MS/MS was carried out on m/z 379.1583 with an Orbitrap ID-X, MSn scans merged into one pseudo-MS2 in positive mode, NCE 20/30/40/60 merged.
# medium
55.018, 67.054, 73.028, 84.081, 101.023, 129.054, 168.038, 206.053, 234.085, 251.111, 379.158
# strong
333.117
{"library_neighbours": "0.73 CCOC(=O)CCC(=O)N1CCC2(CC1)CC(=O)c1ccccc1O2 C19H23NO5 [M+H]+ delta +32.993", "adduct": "[M+H]+", "formula": "C15H21F3N4O4", "precursor_ion": "C15H22F3N4O4+", "diagnostic_ions": "84.081 = tetrahydropyridinium (piperidine type)", "smiles": "C1CC(n2nc(C(F)(F)F)n(C)c2=O)CCN1C(=O)CCC(=O)OCC"}
